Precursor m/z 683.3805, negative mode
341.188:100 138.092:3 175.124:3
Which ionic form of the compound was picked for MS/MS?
[2M-H]-
Elemental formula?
C20H26N2O3
Please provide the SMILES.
C1CC(Nc2cccc(C(=O)O)c2)CCN1C(=O)C(C1CC1)C1CC1
Exam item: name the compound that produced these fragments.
3-{[1-(2,2-dicyclopropylacetyl)piperidin-4-yl]amino}benzoic acid
Which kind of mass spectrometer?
Bruker timsTOF Pro 2
Energy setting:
stepped 20/40/60 eV
Collision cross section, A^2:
271.3
